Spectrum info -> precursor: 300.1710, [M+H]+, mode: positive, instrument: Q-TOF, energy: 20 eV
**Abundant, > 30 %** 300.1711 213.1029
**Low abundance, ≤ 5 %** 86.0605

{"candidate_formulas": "C9H23ClFN7O (+0.2 ppm), C17H21N3O2 (+1.2 ppm), C15H26NO3P (-4.4 ppm), C10H18FN9O (+6.3 ppm), C10H26FN5S2 (+7.9 ppm); 22 CHNOPSFCl formulas within 10 ppm", "formula": "C17H21N3O2", "smiles": "CC=C(C)c1nc(-c2cccc(CN3CCOCC3)c2)no1"}
